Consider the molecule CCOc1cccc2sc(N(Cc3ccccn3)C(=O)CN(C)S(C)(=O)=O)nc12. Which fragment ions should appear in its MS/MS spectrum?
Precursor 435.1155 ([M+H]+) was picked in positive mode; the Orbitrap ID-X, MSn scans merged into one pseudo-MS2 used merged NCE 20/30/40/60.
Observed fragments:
44.049 [10%] [C2H6N+]
93.057 [12%] [C6H7N+]
110.060 [11%]
122.027 [9%] [C3H8NO2S+]
152.016 [10%] [C7H6NOS+]
179.027 [20%]
240.035 [8%]
241.043 [12%] [C13H9N2OS+]
258.070 [9%] [C13H12N3OS+]
286.101 [100%] [C15H16N3OS+]
298.101 [9%] [C16H16N3OS+]
435.115 [14%] [C19H23N4O4S2+]
